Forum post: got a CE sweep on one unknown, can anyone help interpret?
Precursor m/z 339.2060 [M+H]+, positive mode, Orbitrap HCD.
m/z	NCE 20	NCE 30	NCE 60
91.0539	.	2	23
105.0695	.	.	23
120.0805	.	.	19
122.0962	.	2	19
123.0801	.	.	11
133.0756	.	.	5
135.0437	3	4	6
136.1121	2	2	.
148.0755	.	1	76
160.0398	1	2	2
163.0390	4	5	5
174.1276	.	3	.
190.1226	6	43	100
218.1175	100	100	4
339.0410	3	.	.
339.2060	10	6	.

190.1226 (C12H16NO+) becomes the base peak at high energy, while 218.1175 (C13H16NO2+) holds that role at low energy.
Assign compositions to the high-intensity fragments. 218.1175 C13H16NO2+, 190.1226 C12H16NO+, 148.0755 C9H10NO+, 122.0962 C8H12N+, 120.0805 C8H10N+, 105.0695 C8H9+, 91.0539 C7H7+. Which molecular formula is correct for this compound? C21H26N2O2. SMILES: Cc1cccc(NC(=O)CCCC(=O)Nc2cccc(C)c2C)c1C.
